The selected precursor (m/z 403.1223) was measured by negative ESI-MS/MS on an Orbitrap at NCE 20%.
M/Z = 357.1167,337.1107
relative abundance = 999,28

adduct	[M+HCOO]-
neutral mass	358.1241
formula	C18H16F2N4O2
groups	amide, benzene ring, pyridine, imidazole
name	N-[1-(difluoromethyl)cyclopropyl]-3-{1-methyl-2-oxo-1H,2H,3H-imidazo[4,5-b]pyridin-6-yl}benzamide
smiles	Cn1c(=O)[nH]c2ncc(-c3cccc(C(=O)NC4(C(F)F)CC4)c3)cc21
